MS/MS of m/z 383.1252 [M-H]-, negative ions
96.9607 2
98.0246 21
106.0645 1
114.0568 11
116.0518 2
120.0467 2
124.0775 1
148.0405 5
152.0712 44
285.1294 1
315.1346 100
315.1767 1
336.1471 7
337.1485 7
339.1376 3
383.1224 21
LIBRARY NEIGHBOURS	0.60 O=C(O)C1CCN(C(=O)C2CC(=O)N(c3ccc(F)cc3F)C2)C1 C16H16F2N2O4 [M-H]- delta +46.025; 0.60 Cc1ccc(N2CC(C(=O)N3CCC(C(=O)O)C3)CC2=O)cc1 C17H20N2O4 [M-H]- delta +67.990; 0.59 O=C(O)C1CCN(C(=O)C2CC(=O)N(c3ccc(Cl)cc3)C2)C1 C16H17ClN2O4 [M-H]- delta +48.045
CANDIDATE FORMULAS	C20H20N2O6 (+0.9 ppm), C18H17FN6O3 (-5.6 ppm), C12H21FN4O9 (+8.4 ppm); 132 CHNOPSFCl formulas within 10 ppm
FORMULA	C20H20N2O6
PRECURSOR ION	C20H19N2O6-
GROUPS	carboxylic acid; amide; lactam; methoxy; benzene ring
SMILES	COc1ccc(CNC(=O)CCN2C(=O)COc3ccccc32)cc1C(=O)O
INSTRUMENT	Bruker timsTOF Pro 2
COLLISION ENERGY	stepped 20/40/60 eV
CCS	192.1
